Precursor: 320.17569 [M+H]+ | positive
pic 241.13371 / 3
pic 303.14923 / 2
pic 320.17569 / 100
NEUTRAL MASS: 319.1685
FORMULA: C20H21N3O
GROUPS: ketone, aniline nitrogen, benzene ring, pyridine
SMILES: C12=C(C(=O)CC(C)(C)C1)C(c1ccccn1)Nc1ccccc1N2
INSTRUMENT: Orbitrap ID-X
COLLISION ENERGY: NCE 20
